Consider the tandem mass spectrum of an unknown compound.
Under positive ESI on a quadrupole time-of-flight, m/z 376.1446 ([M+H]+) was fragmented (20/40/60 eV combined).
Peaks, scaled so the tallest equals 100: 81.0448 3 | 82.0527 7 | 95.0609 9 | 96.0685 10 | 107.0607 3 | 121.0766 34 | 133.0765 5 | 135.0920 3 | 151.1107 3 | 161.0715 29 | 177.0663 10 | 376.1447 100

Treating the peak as [M+H]+ leaves a neutral of 376.1446 - 1.0073 = 375.1373 Da.
Taking C17H21N5O3S from the 98 candidates at 10 ppm (+2.2 ppm error, RDBE 10).
Which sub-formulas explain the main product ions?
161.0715 C9H9N2O+, loss of C8H13N3O2S
133.0765 C8H9N2+, loss of C9H13N3O3S
121.0766 C7H9N2+, loss of C10H13N3O3S
107.0607 C6H7N2+, loss of C11H15N3O3S
96.0685 C5H8N2+, loss of C12H14N3O3S
95.0609 C5H7N2+, loss of C12H15N3O3S
82.0527 C4H6N2+, loss of C13H16N3O3S
Explained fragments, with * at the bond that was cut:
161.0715 *c1ccc2c(c1)n(C)c(=O)n2C
133.0765 *CC1CCc2nccn2C1
121.0766 *C1CCc2nccn2C1
107.0607 *CCc1nccn1C*
What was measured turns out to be Cn1c(=O)n(C)c2cc(S(=O)(=O)NCC3CCc4nccn4C3)ccc21, i.e. C17H21N5O3S.
